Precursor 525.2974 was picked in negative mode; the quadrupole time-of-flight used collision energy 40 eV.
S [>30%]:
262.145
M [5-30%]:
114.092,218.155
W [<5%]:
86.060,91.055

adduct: [2M-H]-
neutral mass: 263.1521
formula: C15H21NO3
smiles: CCC(CC)C(=O)NCCc1cccc(C(=O)O)c1
